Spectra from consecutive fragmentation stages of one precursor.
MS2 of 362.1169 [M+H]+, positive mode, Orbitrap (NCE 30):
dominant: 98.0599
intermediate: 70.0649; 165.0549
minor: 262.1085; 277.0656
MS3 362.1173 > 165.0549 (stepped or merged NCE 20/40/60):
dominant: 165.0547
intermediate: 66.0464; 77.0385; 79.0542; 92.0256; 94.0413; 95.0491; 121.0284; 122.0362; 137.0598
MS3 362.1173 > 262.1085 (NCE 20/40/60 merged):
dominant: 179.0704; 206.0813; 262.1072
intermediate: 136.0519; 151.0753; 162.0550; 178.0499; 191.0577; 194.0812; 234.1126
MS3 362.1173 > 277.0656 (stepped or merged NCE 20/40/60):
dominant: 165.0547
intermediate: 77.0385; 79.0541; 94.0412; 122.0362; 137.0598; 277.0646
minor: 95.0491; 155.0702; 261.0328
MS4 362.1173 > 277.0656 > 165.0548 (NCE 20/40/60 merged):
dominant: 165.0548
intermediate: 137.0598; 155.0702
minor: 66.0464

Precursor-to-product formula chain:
C17H20N3O4S+ -(C8H11N3OS)-> C9H9O3+
C17H20N3O4S+ -(C3H4N2S)-> C14H16NO4+
C17H20N3O4S+ -(C4H7NO)-> C13H13N2O3S+ -(C4H4N2S)-> C9H9O3+
1. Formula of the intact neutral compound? C17H19N3O4S
2. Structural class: Methoxybenzenes
3. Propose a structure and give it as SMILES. COc1ccc(C(=O)N(CN2CCCC2=O)c2nccs2)cc1OC
